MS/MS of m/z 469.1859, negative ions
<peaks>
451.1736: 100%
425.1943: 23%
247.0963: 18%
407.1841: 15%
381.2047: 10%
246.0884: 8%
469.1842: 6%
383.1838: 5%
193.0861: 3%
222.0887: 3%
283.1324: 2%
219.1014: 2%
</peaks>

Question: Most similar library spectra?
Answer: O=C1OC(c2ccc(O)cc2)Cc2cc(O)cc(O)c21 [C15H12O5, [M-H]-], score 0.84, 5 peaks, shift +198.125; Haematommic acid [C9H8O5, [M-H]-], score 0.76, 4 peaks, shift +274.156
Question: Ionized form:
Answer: [M-H]-
Question: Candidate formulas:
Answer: C24H32F2O5S (-1.4 ppm), C25H33F3OS2 (+1.5 ppm), C26H30O8 (-1.9 ppm), C22H27ClN8O2 (-2.9 ppm); 126 CHNOPSFCl formulas within 5 ppm
Question: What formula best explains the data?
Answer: C26H30O8
Question: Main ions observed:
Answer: 451.1736 C26H27O7-; 425.1943 C25H29O6-; 407.1841 C25H27O5-; 381.2047 C24H29O4-; 247.0963 C14H15O4-
Question: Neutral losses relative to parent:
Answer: H2O (water) to 451.1736, CO2 (carbon dioxide) to 425.1943
Question: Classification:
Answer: Isocoumarins and derivatives
Question: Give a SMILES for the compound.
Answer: CCCCCc1cc2cc(O)cc(Oc3c(O)cc(O)c(C(=O)O)c3CCCCC)c2c(=O)o1
Question: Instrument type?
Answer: Orbitrap ID-X
Question: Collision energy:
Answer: 30% (normalized)
